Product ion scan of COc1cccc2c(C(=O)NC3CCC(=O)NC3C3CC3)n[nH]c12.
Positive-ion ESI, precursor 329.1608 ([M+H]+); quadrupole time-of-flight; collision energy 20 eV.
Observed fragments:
major (over 30%): m/z 138.092 [C8H12NO+]; 175.051 [C9H7N2O2+]
moderate (5 to 30%): m/z 121.065 [C8H9O+]; 192.077 [C9H10N3O2+]; 311.151 [C17H19N4O2+]; 312.135 [C17H18N3O3+]; 329.162 [C17H21N4O3+]
minor (up to 5%): m/z 93.070 [C7H9+]; 110.097 [C7H12N+]; 137.108 [C8H13N2+]; 155.118 [C8H15N2O+]; 284.138 [C16H18N3O2+]
